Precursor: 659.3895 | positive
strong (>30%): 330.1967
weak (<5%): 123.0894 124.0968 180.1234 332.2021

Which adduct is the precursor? [2M+H]+. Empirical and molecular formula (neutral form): C19H24FN3O. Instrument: Bruker timsTOF Pro 2. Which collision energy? 40 eV. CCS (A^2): 263.6.
